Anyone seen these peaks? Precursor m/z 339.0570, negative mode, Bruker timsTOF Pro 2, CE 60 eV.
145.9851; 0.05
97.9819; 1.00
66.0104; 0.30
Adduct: [M-H]-
Formula: C11H15F3N4OS2
Fragments: 145.9851 C3H4N3S2-; 97.9819 C2N3S-
Name: 3-[3-(methylsulfanyl)-1,2,4-thiadiazol-5-yl]-1-[3-(trifluoromethyl)cyclohexyl]urea
Smiles: CSc1nsc(NC(=O)NC2CCCC(C(F)(F)F)C2)n1
